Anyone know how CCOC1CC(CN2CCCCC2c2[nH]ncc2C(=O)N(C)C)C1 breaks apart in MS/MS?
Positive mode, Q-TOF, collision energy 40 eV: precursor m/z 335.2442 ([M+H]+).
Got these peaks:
84.0817 8
133.0768 17
161.0717 100
176.0825 14
178.0983 70
182.1549 19
190.0985 19
192.1138 7
196.1706 52
206.1292 11
244.1451 25
289.2030 8
335.2454 31
CCS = 182.1
